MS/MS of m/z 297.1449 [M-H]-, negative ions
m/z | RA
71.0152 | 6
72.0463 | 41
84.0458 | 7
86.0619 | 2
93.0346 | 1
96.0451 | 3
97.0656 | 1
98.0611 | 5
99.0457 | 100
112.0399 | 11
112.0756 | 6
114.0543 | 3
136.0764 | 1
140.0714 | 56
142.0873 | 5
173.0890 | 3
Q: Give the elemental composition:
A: C14H22N2O5
Q: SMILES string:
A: CC(=O)N(CC(=O)O)CC1CN(C(=O)C2CCC2)CCO1
Q: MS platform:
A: Bruker timsTOF Pro 2
Q: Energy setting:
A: 60 eV
Q: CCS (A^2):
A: 168.9
